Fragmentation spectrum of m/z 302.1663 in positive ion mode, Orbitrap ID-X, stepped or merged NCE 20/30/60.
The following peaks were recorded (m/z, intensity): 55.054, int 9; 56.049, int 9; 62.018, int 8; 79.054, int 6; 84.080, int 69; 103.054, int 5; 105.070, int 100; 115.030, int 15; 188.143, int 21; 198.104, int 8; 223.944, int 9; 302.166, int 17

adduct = [M+H]+
formula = C17H20FN3O
fragments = 198.104 C9H13FN3O+; 188.143 C13H18N+; 115.030 C4H4FN2O+; 105.070 C8H9+; 84.080 C5H10N+; 79.054 C6H7+; 56.049 C3H6N+; 55.054 C4H7+
rdbe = 9
smiles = n1cc(F)cnc1OC1CCN(C(C)c2ccccc2)CC1
